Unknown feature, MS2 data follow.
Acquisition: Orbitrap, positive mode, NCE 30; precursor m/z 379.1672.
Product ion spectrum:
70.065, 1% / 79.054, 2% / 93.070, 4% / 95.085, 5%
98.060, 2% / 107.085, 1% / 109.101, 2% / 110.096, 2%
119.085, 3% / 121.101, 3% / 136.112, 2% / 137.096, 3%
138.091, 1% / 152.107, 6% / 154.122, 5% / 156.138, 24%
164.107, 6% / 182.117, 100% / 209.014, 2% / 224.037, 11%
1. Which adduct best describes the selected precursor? [M+H]+
2. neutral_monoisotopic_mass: 378.1613
3. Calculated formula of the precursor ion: C19H27N2O4S+
4. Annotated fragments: 224.037 C10H10NO3S+, 182.117 C10H16NO2+, 164.107 C10H14NO+, 156.138 C9H18NO+, 152.107 C9H14NO+
5. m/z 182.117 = C10H16NO2+
6. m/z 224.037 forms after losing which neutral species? C9H17NO
7. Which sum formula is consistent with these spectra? C19H26N2O4S
8. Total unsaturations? 8
9. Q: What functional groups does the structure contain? urea, thioether, benzene ring, pyrrolidine
10. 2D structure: CSc1cc2c(cc1NC(=O)N1CCC(C3CCOCC3)C1)OCCO2
